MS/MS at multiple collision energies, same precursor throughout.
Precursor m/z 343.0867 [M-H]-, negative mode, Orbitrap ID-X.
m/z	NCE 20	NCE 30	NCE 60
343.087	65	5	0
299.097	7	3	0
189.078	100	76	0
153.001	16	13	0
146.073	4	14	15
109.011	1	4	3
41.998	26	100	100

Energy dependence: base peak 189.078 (C9H9N4O-) at low CE -> 41.998 (CNO-) at high CE.
Composition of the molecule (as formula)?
C16H16N4O3S
Suggested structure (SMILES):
Cc1cc2ncc(C(=O)NC(CC(=O)O)c3cccs3)c(C)n2n1
